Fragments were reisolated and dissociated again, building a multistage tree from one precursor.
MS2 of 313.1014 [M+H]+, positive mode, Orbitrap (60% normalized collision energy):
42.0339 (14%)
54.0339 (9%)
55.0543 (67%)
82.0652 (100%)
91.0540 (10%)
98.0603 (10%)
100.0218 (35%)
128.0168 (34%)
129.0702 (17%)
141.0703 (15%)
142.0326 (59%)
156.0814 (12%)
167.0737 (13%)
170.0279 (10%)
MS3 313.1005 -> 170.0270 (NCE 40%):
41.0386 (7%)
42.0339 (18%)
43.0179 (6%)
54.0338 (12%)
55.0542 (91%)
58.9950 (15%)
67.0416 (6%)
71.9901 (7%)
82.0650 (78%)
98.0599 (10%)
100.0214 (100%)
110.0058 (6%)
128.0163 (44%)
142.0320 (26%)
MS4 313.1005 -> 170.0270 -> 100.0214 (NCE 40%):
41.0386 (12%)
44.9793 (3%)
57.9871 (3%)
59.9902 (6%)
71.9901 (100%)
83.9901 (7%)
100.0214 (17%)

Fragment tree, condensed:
C17H17N2O2S+ -(C10H9N)-> C7H8NO2S+ -(C3H2O2)-> C4H6NS+
FORMULA: C17H16N2O2S
SMILES: Cc1nc(SCC(=O)Nc2cccc3ccccc23)oc1C
